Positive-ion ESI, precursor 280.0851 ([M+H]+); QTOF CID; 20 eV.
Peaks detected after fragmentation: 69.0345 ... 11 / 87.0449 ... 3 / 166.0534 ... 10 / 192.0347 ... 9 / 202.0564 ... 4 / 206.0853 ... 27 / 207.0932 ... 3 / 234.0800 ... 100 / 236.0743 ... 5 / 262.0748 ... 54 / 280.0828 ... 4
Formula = C10H17NO6S
Groups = carboxylic acid; amide; sulfone; methoxy
Smiles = COC1CS(=O)(=O)CC1NC(=O)C(C)(C)C(=O)O
Name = 2-[(4-methoxy-1,1-dioxo-1lambda6-thiolan-3-yl)carbamoyl]-2,2-dimethylacetic acid
